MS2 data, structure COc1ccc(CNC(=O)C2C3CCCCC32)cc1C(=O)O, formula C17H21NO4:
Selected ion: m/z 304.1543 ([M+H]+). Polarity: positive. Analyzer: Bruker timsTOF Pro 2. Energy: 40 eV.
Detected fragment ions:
ProductMz: 131.0493,133.0280,135.0460,165.0558
RA: 10,40,7,100
annotation: C9H7O+,C8H5O2+,C8H7O2+,C9H9O3+
CCS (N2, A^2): 195.7
